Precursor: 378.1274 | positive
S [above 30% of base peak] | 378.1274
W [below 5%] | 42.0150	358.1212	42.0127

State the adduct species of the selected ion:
[M+H]+
Which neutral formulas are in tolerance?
C19H13F2N7 (+0.2 ppm), C12H21FN7O2PS (+0.6 ppm), C15H18F3N3O5 (+0.7 ppm), C11H20N7O6P (-3.0 ppm), C16H19F4N3OS (+4.3 ppm); 61 CHNOPSFCl formulas within 5 ppm
Molecular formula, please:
C19H13F2N7
What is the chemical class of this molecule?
Organoheterocyclic compounds > Quinolines and derivatives
SMILES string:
Cn1cc(-c2ccc3nnc(C(F)(F)c4ccc5ncccc5c4)n3n2)cn1
Instrument:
Orbitrap ID-X
Which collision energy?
NCE 20
